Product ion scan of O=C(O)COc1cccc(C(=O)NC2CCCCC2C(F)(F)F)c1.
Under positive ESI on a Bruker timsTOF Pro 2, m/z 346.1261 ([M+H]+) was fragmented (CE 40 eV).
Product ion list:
77.0396 <18> 79.0554 <40> 91.0551 <7> 105.0344 <9> 107.0501 <48> 109.0460 <13> 111.0614 <37> 122.0610 <42> 131.0675 <41>(C7H9F2+) 132.0453 <11> 133.0294 <7> 150.0559 <94> 151.0464 <19> 161.0241 <10> 179.0346 <100>(C9H7O4+) 196.0614 <12>(C9H10NO4+) 272.1260 <5>(C14H17F3NO+) 300.1214 <10>(C15H17F3NO2+) 346.1261 <12>(C16H19F3NO4+)
CCS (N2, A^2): 176.0
